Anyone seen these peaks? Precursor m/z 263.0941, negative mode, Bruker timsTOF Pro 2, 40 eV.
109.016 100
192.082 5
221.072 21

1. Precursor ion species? [M-H]-
2. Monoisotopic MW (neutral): 264.1011
3. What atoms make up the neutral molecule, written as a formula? C15H12N4O
4. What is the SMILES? O=C(Nc1nnc[nH]1)c1ccc(-c2ccccc2)cc1
